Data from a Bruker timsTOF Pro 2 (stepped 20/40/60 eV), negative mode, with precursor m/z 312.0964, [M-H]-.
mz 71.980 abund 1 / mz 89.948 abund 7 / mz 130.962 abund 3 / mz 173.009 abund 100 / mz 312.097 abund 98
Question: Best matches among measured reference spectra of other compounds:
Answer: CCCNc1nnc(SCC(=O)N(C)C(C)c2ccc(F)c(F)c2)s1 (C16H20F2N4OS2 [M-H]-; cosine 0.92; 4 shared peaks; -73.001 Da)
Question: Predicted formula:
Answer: C12H19N5OS2
Question: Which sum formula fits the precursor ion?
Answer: C12H18N5OS2-
Question: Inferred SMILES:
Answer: CC(C)Nc1nnc(SCc2nnc(C(C)(C)C)o2)s1
